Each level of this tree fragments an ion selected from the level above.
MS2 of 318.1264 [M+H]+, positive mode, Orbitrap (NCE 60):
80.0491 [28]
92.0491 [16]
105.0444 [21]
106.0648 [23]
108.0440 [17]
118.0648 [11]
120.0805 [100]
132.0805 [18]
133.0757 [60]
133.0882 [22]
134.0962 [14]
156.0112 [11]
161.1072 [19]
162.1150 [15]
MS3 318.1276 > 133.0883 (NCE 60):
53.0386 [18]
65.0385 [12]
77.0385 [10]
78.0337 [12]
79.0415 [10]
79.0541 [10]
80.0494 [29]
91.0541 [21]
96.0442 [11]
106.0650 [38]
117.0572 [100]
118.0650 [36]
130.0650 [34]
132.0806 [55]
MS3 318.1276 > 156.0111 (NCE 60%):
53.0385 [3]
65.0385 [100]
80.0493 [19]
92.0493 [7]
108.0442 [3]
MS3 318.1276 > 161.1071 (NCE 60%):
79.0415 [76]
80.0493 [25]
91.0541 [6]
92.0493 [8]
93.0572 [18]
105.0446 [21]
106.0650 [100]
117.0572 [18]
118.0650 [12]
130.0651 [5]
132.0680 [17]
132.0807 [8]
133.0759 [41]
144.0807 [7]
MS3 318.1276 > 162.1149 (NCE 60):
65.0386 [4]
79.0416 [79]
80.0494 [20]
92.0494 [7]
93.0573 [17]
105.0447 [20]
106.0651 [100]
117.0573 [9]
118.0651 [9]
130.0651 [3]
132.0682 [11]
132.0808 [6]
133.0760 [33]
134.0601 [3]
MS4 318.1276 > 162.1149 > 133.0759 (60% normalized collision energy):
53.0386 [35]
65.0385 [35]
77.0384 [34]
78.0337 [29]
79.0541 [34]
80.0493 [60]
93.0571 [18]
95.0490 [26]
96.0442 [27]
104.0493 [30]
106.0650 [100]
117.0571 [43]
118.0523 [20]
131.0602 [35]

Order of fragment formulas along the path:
C16H20N3O2S+ -(C7H9N2O2S)-> C9H11N+
C16H20N3O2S+ -(C10H14N2)-> C6H6NO2S+
C16H20N3O2S+ -(C6H7NO2S)-> C10H13N2+
C16H20N3O2S+ -(C6H6NO2S)-> C10H14N2+ -(C2H5)-> C8H9N2+
formula: C16H19N3O2S
smiles: Nc1ccc(S(=O)(=O)N2CCCCC2c2cccnc2)cc1
